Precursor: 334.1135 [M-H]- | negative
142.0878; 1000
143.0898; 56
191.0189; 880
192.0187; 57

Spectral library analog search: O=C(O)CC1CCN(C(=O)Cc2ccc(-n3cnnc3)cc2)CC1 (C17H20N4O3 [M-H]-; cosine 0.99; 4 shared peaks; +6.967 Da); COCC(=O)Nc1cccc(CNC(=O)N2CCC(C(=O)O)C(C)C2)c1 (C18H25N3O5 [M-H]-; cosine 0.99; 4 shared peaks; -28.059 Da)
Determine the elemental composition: C12H16F3N5O3
Precursor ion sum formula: C12H15F3N5O3-
Major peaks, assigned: 191.0189 C5H2F3N4O-; 142.0878 C7H12NO2-
What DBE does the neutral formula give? 6
2D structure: C(=O)(O)C1CCN(C(=O)NCc2nc(C(F)(F)F)n[nH]2)CC1C
Instrument: Bruker timsTOF Pro 2
Which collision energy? 40 eV
CCS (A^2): 167.8
